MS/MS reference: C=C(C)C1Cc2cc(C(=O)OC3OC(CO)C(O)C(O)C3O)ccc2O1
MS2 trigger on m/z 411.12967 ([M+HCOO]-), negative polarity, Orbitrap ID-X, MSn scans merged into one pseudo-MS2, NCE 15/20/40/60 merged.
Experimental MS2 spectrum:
**above 30% of base peak** 44.99792,159.08141,203.07080
**5-30%** 207.05050,365.12211
**below 5%** 41.00311,143.05019,411.12766
